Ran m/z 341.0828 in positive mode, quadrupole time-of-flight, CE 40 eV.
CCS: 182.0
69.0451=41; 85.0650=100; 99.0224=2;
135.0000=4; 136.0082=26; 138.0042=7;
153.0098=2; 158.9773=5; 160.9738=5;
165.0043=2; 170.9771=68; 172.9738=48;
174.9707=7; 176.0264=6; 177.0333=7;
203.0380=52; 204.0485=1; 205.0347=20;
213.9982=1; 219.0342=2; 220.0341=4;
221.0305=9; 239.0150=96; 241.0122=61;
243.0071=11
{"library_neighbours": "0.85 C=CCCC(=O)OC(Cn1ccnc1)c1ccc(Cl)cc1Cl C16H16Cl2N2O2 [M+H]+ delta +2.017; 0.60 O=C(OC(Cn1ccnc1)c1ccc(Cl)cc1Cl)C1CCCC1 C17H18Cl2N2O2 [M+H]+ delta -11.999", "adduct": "[M+H]+", "formula": "C16H18Cl2N2O2", "precursor_ion": "C16H19Cl2N2O2+", "smiles": "CC(C)CC(=O)OC(Cn1ccnc1)c1ccc(Cl)cc1Cl"}
